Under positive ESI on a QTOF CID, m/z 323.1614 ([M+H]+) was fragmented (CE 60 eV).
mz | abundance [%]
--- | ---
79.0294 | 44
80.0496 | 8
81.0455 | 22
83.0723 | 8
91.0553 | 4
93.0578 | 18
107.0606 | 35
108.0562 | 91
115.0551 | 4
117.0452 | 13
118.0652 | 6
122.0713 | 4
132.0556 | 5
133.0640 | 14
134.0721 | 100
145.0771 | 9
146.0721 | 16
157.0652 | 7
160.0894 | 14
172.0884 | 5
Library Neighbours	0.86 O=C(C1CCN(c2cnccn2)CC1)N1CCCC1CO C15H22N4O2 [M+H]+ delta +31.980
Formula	C17H18N6O
Fragments	134.0721 C7H8N3+, 108.0562 C5H6N3+, 107.0606 C6H7N2+, 81.0455 C4H5N2+, 79.0294 C4H3N2+
Smiles	O=C(Nc1ccc2c[nH]nc2c1)C1CCN(c2cnccn2)CC1
Name	N-(2H-indazol-6-yl)-1-(pyrazin-2-yl)piperidine-4-carboxamide
